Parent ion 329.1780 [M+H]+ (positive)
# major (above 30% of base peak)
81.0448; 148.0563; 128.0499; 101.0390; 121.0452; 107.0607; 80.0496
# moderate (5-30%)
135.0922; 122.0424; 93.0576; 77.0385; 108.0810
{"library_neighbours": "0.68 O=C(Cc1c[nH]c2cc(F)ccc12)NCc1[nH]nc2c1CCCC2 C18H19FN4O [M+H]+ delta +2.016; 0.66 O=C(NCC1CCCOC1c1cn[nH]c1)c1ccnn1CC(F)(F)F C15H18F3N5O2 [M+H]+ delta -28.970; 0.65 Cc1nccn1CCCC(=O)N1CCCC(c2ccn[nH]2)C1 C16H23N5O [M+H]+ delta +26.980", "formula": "C18H21FN4O", "precursor_ion": "C18H22FN4O+", "fragments": "148.0563 C9H7FN+; 128.0499 C9H6N+; 81.0448 C4H5N2+", "diagnostic_ions": "77.0385 = phenyl", "smiles": "CC(NCC1CCCOC1c1ccn[nH]1)c1ccc(C#N)c(F)c1", "instrument": "Bruker timsTOF Pro 2", "collision_energy": "60 eV", "ccs": "181.8"}
